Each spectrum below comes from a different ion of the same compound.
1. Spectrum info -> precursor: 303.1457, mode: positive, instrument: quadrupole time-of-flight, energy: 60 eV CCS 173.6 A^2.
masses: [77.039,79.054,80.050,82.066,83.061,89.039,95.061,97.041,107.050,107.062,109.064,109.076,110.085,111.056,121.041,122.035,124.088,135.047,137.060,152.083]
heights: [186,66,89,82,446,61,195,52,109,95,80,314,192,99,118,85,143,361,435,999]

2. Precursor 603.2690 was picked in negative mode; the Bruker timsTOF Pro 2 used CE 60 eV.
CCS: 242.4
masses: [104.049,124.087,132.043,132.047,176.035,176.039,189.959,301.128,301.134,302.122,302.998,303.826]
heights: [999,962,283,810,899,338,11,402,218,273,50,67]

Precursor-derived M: 302.1384 from 303.1457 as [M+H]+, 302.1381 from 603.2690 as [2M-H]-.
{"formula": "C15H18N4O3", "fragments": "from the [2M-H]- precursor, 176.035 C9H6NO3-; 132.047 C8H6NO-; 124.087 C6H10N3-; 104.049 C7H6N-", "smiles": "Cc1nn(C)c(C)c1NC(=O)NCc1cccc(C(=O)O)c1"}
